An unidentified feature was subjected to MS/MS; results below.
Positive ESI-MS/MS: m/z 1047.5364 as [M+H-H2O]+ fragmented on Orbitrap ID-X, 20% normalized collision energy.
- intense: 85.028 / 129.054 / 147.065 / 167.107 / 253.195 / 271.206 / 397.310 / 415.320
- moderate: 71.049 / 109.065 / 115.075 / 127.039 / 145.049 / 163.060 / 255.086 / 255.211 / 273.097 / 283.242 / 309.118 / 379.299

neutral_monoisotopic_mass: 1064.5403
Q: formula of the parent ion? C51H83O22+
MS2 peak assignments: 273.097 C12H17O7+; 147.065 C6H11O4+; 145.049 C6H9O4+; 129.054 C6H9O3+; 85.028 C4H5O2+
Q: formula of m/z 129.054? C6H9O3+
What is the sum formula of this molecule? C51H84O23
Sum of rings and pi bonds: 10
Q: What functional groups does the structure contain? alcohol, glycoside, steroid-type tetracycle
Identify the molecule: Protogracillin
Translate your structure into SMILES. CC(CCC1(O)OC2CC3C4CC=C5CC(OC6OC(CO)C(O)C(OC7OC(CO)C(O)C(O)C7O)C6OC6OC(C)C(O)C(O)C6O)CCC5(C)C4CCC3(C)C2C1C)COC1OC(CO)C(O)C(O)C1O
Predominant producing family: Dioscoreaceae
